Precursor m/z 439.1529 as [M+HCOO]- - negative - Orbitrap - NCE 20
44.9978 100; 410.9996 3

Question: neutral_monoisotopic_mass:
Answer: 394.1547
Question: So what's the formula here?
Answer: C21H27ClO5
Question: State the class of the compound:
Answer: Benzenoids > Benzene and substituted derivatives > Diphenylmethanes
Question: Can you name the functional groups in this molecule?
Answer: alcohol; benzene ring
Question: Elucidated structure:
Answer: CC(C)(c1ccc(OCC(O)CO)cc1)c1ccc(OCC(O)CCl)cc1
